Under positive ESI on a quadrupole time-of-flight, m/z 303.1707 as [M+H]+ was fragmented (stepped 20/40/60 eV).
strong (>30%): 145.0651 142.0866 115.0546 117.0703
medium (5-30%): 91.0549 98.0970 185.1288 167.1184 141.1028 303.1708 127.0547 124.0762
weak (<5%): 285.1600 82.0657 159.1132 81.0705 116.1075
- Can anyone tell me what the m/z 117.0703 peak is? C9H9+
- Formula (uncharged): C17H22N2O3
- Total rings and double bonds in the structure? 8
- Which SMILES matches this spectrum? CC(NC(=O)N1CCC(C)(O)CC1)c1cc2ccccc2o1
